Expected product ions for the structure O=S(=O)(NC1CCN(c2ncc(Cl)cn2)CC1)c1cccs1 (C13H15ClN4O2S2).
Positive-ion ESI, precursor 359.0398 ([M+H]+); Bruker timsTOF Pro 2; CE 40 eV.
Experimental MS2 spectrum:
{142.0173, 100%}(C5H5ClN3+) {168.0329, 86%}(C7H7ClN3+) {196.0644, 73%}(C9H11ClN3+) {140.0016, 5%}(C5H3ClN3+) {194.0489, 4%}(C9H9ClN3+) {181.0408, 4%} {112.9908, 4%}(C4H2ClN2+) {130.0173, 4%}(C4H5ClN3+) {154.0178, 4%}(C6H5ClN3+)
